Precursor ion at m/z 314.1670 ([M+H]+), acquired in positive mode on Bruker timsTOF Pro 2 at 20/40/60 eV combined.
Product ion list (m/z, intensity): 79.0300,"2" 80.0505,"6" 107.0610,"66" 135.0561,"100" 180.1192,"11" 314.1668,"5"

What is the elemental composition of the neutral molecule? C18H20FN3O
Top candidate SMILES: O=C(CCc1ccncn1)N1CCC(Cc2ccc(F)cc2)C1
